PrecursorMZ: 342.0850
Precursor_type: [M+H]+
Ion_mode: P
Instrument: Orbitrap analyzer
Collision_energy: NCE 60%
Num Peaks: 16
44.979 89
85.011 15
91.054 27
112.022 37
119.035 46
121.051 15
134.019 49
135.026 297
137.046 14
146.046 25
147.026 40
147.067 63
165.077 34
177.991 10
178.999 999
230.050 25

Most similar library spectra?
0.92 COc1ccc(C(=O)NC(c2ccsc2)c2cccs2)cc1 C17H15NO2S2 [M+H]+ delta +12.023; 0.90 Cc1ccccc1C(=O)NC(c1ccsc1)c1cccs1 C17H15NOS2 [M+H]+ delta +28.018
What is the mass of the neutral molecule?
341.0769
Provide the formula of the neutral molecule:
C16H15N5S2
Precursor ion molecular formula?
C16H16N5S2+
Any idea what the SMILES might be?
CCn1cnc2c(NC(c3cccs3)c3cccs3)ncnc21
